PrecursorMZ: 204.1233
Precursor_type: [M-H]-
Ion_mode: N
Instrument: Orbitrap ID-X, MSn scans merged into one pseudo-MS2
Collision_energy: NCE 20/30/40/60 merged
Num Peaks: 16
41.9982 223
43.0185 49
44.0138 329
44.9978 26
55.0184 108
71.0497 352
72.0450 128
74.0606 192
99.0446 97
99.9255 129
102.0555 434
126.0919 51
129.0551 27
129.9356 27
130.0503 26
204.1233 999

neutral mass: 205.1314
precursor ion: C9H18NO4-
fragments: 102.0555 C4H8NO2-, 74.0606 C3H8NO-, 71.0497 C4H7O-, 44.0138 CH2NO-, 41.9982 CNO-
diagnostic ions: 41.9982 = cyanate
formula: C9H19NO4
rdbe: 1
class: Fatty amides
groups: amide, alcohol
smiles: CC(C)(CO)C(O)C(=O)NCCCO
